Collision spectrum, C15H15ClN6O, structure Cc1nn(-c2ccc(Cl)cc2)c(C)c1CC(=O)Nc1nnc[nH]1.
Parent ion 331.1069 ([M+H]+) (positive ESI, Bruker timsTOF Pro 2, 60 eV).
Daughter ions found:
85.051 <32> = C2H5N4+
111.000 <37> = C6H4Cl+
115.054 <41>
142.065 <29>
143.073 <100>
152.027 <63>
167.073 <45> = C12H9N+
168.077 <23>
169.077 <33> = C11H9N2+
177.034 <25>
178.042 <47>
183.092 <81> = C12H11N2+
197.071 <23> = C12H9N2O+
202.042 <26> = C12H9ClN+
219.069 <42> = C12H12ClN2+
